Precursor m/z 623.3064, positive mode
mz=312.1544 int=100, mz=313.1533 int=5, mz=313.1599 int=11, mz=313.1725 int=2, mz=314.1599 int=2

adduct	[2M+H]+
neutral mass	311.1481
formula	C14H21N3O5
fragments	312.1544 C14H22N3O5+
instrument	Bruker timsTOF Pro 2
collision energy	20 eV
ccs	237.4
